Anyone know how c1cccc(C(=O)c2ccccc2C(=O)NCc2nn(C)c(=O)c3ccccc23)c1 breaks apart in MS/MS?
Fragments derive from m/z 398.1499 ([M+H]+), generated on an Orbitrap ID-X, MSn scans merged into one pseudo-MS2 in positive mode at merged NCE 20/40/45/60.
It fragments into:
398.1496 37
380.1390 8
209.0597 100
173.0708 37
155.0602 17
153.0697 32
152.0619 62
150.0463 10
146.0598 14
145.0520 5
132.0442 19
128.0493 7
116.0493 6
105.0334 12
104.0493 8
103.0541 5
95.0490 6
91.0541 7
89.0384 5
77.0384 9
